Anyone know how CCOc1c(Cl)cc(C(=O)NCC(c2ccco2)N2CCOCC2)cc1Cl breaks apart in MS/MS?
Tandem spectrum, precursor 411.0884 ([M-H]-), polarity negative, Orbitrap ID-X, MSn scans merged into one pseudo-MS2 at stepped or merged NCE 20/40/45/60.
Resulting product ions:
160.9564 999 C6H3Cl2O-
411.0907 347 C19H21Cl2N2O4-
215.9616 301 C8H4Cl2NO2-
159.9488 205 C6H2Cl2O-
41.9983 203 CNO-
124.9799 134 C6H2ClO-
206.9735 66
131.9540 53 C5H2Cl2-
146.9384 52
89.0033 34 C6HO-
187.9440 24 C7H2Cl2O2-
